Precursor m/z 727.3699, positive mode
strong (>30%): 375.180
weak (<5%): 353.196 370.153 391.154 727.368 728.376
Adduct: [2M+Na]+
Formula: C20H24N4O2
Fragments: 375.180 C20H24N4NaO2+
Instrument: Bruker timsTOF Pro 2
Collision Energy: 20 eV
Ccs: 254.6
